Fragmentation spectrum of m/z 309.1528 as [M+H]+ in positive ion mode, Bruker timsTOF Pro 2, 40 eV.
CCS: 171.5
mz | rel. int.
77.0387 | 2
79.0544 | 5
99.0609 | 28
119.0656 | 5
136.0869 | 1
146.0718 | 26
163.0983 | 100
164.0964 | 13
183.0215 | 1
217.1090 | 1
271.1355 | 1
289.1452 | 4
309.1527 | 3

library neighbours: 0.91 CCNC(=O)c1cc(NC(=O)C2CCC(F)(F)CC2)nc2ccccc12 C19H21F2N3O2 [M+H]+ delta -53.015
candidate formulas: C14H25FO4S (-0.8 ppm), C15H18F2N4O (+2.1 ppm), C15H26F2S2 (+3.6 ppm), C15H21FN4S (-5.1 ppm); 27 CHNOPSFCl formulas within 10 ppm
formula: C15H18F2N4O
neutral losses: FH (hydrogen fluoride) to 289.1452
smiles: Cc1[nH]c2ncnc(NC(=O)C3CCC(F)(F)CC3)c2c1C
